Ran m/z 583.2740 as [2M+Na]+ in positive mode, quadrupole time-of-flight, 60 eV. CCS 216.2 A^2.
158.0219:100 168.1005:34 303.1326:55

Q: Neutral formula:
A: C14H20N2O4
Q: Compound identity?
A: 3-[(2S,4S)-4-methoxy-2-(methoxymethyl)pyrrolidine-1-carbonyl]-6-methyl-1,2-dihydropyridin-2-one
Q: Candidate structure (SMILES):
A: COCC1CC(OC)CN1C(=O)c1ccc(C)[nH]c1=O
